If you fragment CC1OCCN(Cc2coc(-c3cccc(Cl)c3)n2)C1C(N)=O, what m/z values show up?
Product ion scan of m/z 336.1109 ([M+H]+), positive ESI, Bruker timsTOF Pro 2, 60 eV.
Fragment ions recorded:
**S (above 30% of base peak)** 137.0158 / 102.0471
**M (5-30%)** 101.0392 / 164.0270 / 99.0685 / 84.0453
**W (below 5%)** 111.0006 / 75.0239
Ion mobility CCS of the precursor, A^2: 178.2
